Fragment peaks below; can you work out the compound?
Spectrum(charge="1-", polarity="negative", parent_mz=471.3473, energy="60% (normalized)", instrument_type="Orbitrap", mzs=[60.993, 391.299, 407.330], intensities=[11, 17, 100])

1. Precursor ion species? [M-H]-
2. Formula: C30H48O4
3. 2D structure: CC1(C)CCC2(C(=O)O)C(O)CC3(C)C(=CCC4C5(C)CCC(O)C(C)(C)C5CCC43C)C2C1
4. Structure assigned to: Echinocystic acid
